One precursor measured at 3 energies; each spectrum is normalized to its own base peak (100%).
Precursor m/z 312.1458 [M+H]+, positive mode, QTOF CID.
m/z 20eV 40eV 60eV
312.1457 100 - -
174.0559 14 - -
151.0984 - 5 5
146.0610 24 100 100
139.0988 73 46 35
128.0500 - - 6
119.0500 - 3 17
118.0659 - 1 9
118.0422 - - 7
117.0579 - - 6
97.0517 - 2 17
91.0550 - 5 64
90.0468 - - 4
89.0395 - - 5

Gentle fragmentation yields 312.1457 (C16H18N5O2+) as the main ion, while stronger fragmentation makes 146.0610 (C9H8NO+) the main ion.
Question: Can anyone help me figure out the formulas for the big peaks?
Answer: 174.0559 C10H8NO2+; 146.0610 C9H8NO+; 139.0988 C6H11N4+; 119.0500 C8H7O+; 97.0517 C3H5N4+; 91.0550 C7H7+
Question: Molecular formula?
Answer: C16H17N5O2
Question: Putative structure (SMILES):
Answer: N(C(=O)CN1Cc2ccccc2C1=O)c1nnc2n1CCCC2
